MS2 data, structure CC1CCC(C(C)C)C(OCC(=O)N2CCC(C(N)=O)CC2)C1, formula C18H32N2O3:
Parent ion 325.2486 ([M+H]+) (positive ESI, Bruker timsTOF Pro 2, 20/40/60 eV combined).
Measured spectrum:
**Faint (below 5%)** 96.082
**Moderate (5-30%)** 83.086 84.081 112.077 170.081
**Intense (above 30% of base peak)** 142.086 187.108
